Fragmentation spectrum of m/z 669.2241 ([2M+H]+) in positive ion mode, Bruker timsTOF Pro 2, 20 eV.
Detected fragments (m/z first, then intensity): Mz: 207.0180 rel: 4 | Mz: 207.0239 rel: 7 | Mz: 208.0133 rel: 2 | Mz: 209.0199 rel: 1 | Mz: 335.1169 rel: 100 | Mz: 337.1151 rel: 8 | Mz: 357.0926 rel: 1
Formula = C15H18N4O3S
Rdbe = 9
